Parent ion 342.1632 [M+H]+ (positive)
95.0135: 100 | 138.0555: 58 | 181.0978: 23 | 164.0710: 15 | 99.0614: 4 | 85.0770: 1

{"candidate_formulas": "C9H21F2N9OS (+0.4 ppm), C16H21F2N3O3 (+2.4 ppm), C14H26F2NO4P (-2.4 ppm), C11H22ClF2N7O (+4.9 ppm); 43 CHNOPSFCl formulas within 10 ppm", "formula": "C16H21F2N3O3", "fragments": "164.0710 C9H10NO2+; 99.0614 C6H8F+", "smiles": "O=C(NC1CCC(F)(F)CC1)N1CCN(C(=O)c2ccco2)CC1", "instrument": "Bruker timsTOF Pro 2", "collision_energy": "40 eV", "ccs": "177.3"}
